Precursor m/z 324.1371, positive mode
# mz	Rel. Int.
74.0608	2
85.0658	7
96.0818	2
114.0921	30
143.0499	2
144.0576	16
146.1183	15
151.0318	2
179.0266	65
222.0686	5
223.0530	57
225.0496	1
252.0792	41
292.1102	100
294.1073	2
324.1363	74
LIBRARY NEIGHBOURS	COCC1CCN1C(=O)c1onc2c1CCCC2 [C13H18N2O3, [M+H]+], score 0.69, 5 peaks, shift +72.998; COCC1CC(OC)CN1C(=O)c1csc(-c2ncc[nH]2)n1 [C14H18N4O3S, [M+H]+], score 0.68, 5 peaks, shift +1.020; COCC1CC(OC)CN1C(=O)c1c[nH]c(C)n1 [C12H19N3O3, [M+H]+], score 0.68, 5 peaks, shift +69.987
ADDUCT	[M+H]+
FORMULA	C17H22ClNO3
FRAGMENTS	292.1102 C16H19ClNO2+; 252.0792 C13H15ClNO2+; 223.0530 C12H12ClO2+; 179.0266 C10H8ClO+; 114.0921 C6H12NO+
SMILES	COCC1(C)CN(C(=O)C2CC2c2cccc(Cl)c2)CCO1
INSTRUMENT	Bruker timsTOF Pro 2
COLLISION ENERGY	20 eV
CCS	174.5
